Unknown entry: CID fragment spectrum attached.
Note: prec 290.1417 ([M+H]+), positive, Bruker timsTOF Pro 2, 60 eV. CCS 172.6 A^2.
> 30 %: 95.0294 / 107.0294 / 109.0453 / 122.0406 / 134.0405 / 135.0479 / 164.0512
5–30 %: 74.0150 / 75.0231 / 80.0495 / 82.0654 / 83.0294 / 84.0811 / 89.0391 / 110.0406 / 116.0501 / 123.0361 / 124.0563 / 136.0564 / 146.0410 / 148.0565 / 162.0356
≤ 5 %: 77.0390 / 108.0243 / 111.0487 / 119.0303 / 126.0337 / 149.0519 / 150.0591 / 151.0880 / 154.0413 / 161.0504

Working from [M+H]+: M = 290.1417 - 1.0073 = 289.1344 Da.
21 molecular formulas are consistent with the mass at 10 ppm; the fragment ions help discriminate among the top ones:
C14H16FN5O +1.9 ppm, 100%
C11H17F2N5O2 -2.1 ppm, 72%
C11H20FN5OS -9.8 ppm, 72%
In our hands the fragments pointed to C14H16FN5O: +1.9 ppm, RDBE 9.
Diagnostic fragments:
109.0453 C7H6F+, loss of C7H11N5O; fluorobenzyl
95.0294 C6H4F+, loss of C8H13N5O
84.0811 C5H10N+, loss of C9H7FN4O
82.0654 C5H8N+, loss of C9H9FN4O
80.0495 C5H6N+, loss of C9H11FN4O
77.0390 C6H5+, loss of C8H12FN5O; phenyl
75.0231 C6H3+, loss of C8H14FN5O
Pieces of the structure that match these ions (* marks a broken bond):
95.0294 *c1ccc(F)cc1
82.0654 *CC1CCN(*)C1
80.0495 *CC1CCN(*)C1
77.0390 *c1ccc(*)cc1
The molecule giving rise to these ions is NCC1CCN(C(=O)c2cn(-c3ccc(F)cc3)nn2)C1 (C14H16FN5O).
